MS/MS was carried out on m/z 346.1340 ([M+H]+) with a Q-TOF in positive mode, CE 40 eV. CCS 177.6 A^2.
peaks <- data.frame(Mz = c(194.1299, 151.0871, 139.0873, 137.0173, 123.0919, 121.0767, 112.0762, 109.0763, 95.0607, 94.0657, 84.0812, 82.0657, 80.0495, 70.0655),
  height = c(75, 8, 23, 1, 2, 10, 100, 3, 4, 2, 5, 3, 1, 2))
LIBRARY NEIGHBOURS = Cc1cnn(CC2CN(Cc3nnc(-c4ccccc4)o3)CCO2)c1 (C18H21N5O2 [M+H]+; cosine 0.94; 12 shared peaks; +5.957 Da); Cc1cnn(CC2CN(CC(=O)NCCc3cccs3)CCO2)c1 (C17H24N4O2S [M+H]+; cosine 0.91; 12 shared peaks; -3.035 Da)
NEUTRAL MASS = 345.1259
CANDIDATE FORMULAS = C16H19N5O2S (+2.3 ppm), C13H18ClF2N7 (-3.8 ppm), C13H21Cl2N7 (+9.2 ppm), C10H24N3O8P (-9.8 ppm); 67 CHNOPSFCl formulas within 10 ppm
FORMULA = C16H19N5O2S
FRAGMENTS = 194.1299 C10H16N3O+, 151.0871 C8H11N2O+, 139.0873 C7H11N2O+, 121.0767 C7H9N2+, 112.0762 C6H10NO+
SMILES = Cc1cnn(CC2CN(Cc3nc(-c4cccs4)no3)CCO2)c1
